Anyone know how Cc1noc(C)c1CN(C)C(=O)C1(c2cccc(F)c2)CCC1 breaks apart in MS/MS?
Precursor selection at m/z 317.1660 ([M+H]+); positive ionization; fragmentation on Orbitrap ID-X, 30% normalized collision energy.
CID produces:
DOMINANT, over 30%:
149.076; 110.060
INTERMEDIATE, 5 to 30%:
208.113; 317.166; 68.049; 162.071; 246.092
MINOR, up to 5%:
248.108; 289.135; 82.065; 276.140; 135.060; 190.103; 124.076; 121.045; 180.082
